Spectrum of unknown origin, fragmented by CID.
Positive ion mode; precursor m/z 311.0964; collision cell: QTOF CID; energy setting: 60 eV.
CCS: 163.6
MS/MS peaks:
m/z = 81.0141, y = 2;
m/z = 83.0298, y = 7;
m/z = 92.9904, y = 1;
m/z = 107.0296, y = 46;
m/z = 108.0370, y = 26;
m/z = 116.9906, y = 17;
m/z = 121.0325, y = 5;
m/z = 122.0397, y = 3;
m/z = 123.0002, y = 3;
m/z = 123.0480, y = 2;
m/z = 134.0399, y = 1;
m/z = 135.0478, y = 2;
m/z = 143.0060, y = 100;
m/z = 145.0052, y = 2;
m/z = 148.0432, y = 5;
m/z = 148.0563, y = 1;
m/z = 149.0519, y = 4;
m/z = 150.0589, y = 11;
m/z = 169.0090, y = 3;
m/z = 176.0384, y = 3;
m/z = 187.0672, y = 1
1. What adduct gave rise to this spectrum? [M+H]+
2. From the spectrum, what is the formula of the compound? C15H16ClFN2O2
3. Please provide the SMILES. CCOC1CC(c2nc(Cc3cccc(Cl)c3F)no2)C1
4. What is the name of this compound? 3-[(3-chloro-2-fluorophenyl)methyl]-5-(3-ethoxycyclobutyl)-1,2,4-oxadiazole
